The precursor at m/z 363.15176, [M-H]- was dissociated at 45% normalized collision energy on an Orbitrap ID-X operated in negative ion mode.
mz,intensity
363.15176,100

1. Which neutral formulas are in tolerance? C11H26F2N4O5S (-0.4 ppm), C22H21FN2O2 (+0.9 ppm), C16H27Cl2FN4 (-1.8 ppm), C17H22ClFN6 (+3.3 ppm), C14H28N4O3S2 (-3.4 ppm); 38 CHNOPSFCl formulas within 5 ppm
2. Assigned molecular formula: C22H21FN2O2
